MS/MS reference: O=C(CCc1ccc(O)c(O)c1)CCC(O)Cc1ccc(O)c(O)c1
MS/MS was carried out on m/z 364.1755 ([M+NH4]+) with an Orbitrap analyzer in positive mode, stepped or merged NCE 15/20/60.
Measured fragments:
M/Z = 103.0539 123.0439 131.0490 145.0647 149.0598 163.0755 165.0548 193.0862 207.1019 311.1284 329.1386
rel_int = 0.186 1.000 0.305 0.051 0.457 0.486 0.215 0.102 0.102 0.060 0.402
ion = [C8H7+] [C7H7O2+] [C9H7O+] [C10H9O+] [C9H9O2+] [C10H11O2+] [C9H9O3+] [C11H13O3+] [C12H15O3+] [C19H19O4+] [C19H21O5+]
